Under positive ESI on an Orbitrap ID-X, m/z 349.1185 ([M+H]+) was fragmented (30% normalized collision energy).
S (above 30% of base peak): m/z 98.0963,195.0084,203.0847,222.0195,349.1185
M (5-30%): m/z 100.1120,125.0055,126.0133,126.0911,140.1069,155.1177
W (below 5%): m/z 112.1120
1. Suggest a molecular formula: C15H19F3N2O2S
2. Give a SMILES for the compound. O=C(CN=S(=O)(c1ccccc1)C(F)(F)F)N1CCCCCC1
